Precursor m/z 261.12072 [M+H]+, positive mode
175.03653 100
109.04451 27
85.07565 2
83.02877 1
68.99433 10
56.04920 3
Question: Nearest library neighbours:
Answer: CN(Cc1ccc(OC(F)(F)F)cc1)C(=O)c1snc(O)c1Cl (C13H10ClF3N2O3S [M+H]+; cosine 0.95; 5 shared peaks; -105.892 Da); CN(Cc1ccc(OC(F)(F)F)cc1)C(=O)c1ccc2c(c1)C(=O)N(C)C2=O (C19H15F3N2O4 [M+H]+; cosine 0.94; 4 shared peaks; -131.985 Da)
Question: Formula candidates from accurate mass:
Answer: C10H12N8O (+0.1 ppm), C12H15F3N2O (-0.8 ppm), C14H19ClF2 (-3.4 ppm), C15H14F2N2 (+3.6 ppm), C7H13FN8O2 (-4.3 ppm); 6 CHNOPSFCl formulas within 5 ppm
Question: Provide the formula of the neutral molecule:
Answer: C12H15F3N2O
Question: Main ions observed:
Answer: 175.03653 C8H6F3O+; 68.99433 CF3+; 56.04920 C3H6N+
Question: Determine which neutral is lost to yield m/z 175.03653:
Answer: C4H10N2
Question: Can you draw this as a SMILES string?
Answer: FC(F)(F)Oc1ccc(CN2CCNCC2)cc1
Question: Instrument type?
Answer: Orbitrap ID-X
Question: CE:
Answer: 60% (normalized)
